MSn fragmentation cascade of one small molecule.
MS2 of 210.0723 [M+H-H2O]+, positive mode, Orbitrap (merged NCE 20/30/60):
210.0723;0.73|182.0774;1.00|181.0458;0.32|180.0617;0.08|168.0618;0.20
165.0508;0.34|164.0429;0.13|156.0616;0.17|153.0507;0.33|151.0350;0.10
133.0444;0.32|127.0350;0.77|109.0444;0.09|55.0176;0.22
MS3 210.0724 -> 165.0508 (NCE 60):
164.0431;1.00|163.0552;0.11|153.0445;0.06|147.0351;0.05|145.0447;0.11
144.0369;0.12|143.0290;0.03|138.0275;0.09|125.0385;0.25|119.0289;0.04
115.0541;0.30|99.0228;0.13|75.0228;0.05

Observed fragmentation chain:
C11H10F2NO+ -(CH3NO)-> C10H7F2+
Q: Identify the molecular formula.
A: C11H11F2NO2
Q: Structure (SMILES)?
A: O=C(O)C1CNCC1c1ccc(F)cc1F
Q: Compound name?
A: (3S,4R)-4-(2,4-DIFLUOROPHENYL)PYRROLIDINE-3-CARBOXYLIC ACID
